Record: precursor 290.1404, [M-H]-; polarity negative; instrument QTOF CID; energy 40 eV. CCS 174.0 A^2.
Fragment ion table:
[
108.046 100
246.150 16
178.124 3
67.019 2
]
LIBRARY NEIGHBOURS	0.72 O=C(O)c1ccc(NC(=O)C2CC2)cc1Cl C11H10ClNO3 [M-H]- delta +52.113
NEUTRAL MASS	291.1471
CANDIDATE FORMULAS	C16H21NO4 (+2.1 ppm), C14H26FNS2 (-4.8 ppm), C14H18FN5O (-6.4 ppm), C17H22FNS (+6.8 ppm); 17 CHNOPSFCl formulas within 10 ppm
FORMULA	C16H21NO4
NEUTRAL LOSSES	CO2 (carbon dioxide) to 246.150
GROUPS	carboxylic acid, amide, phenol, benzene ring
SMILES	O=C(CCC1CCCCC1)Nc1ccc(C(=O)O)c(O)c1
NAME	4-(3-cyclohexylpropanamido)-2-hydroxybenzoic acid
